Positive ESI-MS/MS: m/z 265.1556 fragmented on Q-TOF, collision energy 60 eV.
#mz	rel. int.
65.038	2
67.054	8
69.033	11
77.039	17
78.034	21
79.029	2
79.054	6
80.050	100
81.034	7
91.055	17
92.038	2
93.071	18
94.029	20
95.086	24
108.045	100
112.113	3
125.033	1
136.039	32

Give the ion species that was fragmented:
[M+H]+
Which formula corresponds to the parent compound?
C14H20N2O3
Translate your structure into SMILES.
O=C(NC(CO)C1CCCC1)c1ncoc1C1CC1
